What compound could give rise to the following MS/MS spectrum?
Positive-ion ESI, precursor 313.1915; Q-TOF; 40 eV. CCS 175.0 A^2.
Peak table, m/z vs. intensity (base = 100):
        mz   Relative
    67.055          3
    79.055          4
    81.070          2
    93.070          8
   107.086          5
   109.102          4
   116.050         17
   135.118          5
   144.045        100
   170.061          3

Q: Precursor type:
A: [M+H]+
Q: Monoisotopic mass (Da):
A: 312.1838
Q: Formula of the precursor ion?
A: C19H25N2O2+
Q: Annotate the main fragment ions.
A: 144.045 C9H6NO+, 135.118 C10H15+, 116.050 C8H6N+, 107.086 C8H11+, 93.070 C7H9+
Q: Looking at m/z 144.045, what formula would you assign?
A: C9H6NO+
Q: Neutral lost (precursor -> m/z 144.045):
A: C10H19NO
Q: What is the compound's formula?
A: C19H24N2O2
Q: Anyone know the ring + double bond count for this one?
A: 9
Q: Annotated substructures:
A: amide, benzene ring, indole
Q: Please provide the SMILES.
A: O=C(NC1CCOC2(CCCCC2)C1)c1cccc2cc[nH]c12
